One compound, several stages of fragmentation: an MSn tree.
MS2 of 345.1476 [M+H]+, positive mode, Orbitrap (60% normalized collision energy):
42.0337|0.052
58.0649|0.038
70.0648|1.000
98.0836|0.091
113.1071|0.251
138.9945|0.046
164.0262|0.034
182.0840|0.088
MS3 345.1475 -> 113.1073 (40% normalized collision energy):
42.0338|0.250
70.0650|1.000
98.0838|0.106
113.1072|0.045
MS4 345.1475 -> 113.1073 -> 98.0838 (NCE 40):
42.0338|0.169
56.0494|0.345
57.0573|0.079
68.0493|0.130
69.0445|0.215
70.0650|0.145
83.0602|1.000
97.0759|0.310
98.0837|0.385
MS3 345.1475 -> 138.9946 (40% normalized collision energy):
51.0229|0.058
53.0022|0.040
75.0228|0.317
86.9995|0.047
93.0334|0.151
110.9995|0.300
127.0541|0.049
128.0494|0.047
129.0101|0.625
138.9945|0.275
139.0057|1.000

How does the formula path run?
C18H22ClN4O+ -(C12H9ClN2O)-> C6H13N2+ -(CH3)-> C5H10N2+
FORMULA: C18H21ClN4O
SMILES: CN1CCN(CC(C#N)Cc2cc(-c3ccccc3Cl)on2)CC1
